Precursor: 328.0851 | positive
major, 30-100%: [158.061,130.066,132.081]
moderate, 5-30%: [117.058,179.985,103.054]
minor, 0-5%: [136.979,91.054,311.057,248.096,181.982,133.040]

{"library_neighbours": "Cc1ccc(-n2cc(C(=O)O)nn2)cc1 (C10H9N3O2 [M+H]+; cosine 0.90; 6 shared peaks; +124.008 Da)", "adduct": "[M+H]+", "formula": "C17H14ClN3O2", "groups": "amide, benzene ring, indole, aryl chloride", "smiles": "Cn1ccc2c(C(=O)Nc3ccc(Cl)c(C(N)=O)c3)cccc21", "name": "N-(3-carbamoyl-4-chlorophenyl)-1-methyl-1H-indole-4-carboxamide", "instrument": "Bruker timsTOF Pro 2", "collision_energy": "40 eV", "ccs": "178.3"}
